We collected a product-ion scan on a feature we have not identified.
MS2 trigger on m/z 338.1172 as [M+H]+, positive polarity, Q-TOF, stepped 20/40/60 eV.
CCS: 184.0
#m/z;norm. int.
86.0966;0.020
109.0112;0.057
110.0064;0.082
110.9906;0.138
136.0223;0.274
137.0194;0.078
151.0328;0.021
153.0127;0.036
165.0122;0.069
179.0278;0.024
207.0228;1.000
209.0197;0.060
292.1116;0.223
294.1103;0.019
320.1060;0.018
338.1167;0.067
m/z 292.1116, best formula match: C14H18N3O2S+. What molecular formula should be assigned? C15H19N3O4S. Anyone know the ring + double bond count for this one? 8. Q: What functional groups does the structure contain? carboxylic acid, amide, thiophene. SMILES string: CC(C)(C)C(NC(=O)CCc1nnc(-c2ccsc2)o1)C(=O)O.
